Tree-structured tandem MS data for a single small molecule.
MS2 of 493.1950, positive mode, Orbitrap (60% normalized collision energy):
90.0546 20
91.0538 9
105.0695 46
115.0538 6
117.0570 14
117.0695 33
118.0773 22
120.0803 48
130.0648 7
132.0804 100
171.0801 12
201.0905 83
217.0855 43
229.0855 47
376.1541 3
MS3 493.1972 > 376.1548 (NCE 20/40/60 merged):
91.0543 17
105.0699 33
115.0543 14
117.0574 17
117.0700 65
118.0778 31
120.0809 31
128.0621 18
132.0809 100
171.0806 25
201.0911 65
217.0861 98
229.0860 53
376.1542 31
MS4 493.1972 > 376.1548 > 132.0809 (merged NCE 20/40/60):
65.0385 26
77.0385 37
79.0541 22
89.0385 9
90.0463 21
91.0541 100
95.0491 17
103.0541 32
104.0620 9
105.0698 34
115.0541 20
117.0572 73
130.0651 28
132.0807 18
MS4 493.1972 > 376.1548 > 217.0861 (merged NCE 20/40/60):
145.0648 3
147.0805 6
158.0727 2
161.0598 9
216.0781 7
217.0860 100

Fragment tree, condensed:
C27H29N2O7+ -(C4H7NO3)-> C23H22NO4+ -(C14H12O4)-> C9H10N+
C27H29N2O7+ -(C4H7NO3)-> C23H22NO4+ -(C10H9NO)-> C13H13O3+
- Adduct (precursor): [M+H]+
- Which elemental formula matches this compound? C27H28N2O7
- Record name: EiM07-17364
- SMILES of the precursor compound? Cc1c(OCC(=O)NC(Cc2ccccc2)C(=O)NCCC(=O)O)ccc2c3c(c(=O)oc12)CCC3
